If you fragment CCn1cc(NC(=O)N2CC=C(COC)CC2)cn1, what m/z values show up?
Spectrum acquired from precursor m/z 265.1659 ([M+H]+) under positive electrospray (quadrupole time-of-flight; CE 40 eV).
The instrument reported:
138.067 / 100; 110.036 / 91; 96.082 / 10; 95.061 / 3; 94.066 / 4; 82.041 / 5; 81.058 / 3; 79.055 / 3
Collision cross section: 172.0
